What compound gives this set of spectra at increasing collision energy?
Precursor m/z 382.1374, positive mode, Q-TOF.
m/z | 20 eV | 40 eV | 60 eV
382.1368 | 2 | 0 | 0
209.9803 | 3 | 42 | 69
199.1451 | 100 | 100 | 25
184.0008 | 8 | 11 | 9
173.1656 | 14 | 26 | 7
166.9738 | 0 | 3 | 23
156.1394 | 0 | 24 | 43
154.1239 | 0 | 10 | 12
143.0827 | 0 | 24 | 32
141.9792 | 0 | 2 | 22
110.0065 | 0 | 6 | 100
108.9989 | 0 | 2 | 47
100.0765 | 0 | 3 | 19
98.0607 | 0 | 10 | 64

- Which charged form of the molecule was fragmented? [M+H]+
- Molecular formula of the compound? C16H23N5O2S2
- Give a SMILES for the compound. CC(C)CN1CCOC(CNC(=O)Nc2nnc(-c3ccsc3)s2)C1
